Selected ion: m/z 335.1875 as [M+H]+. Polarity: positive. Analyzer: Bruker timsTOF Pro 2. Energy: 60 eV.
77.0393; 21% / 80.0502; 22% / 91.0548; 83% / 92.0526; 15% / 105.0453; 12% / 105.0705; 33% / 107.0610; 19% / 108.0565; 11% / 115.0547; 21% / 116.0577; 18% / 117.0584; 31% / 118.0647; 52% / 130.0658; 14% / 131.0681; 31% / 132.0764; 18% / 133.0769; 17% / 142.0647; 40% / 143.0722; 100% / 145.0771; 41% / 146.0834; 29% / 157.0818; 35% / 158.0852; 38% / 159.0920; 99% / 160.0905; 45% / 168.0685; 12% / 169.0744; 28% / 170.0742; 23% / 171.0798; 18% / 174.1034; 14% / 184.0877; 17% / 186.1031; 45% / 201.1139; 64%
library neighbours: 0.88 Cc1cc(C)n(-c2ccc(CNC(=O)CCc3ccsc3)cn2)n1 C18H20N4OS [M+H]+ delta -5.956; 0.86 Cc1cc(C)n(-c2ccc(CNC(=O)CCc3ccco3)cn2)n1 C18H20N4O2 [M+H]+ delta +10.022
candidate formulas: C18H27N2O2P (-2.4 ppm), C20H22N4O (+2.6 ppm), C15H28FN2O3P (-5.8 ppm), C16H28ClFN2O2 (-6.3 ppm), C13H27N4O4P (+9.7 ppm); 31 CHNOPSFCl formulas within 10 ppm
formula: C20H22N4O
groups: amide, benzene ring, pyridine, pyrazole
smiles: Cc1cc(C)n(-c2ccc(CNC(=O)CCc3ccccc3)cn2)n1
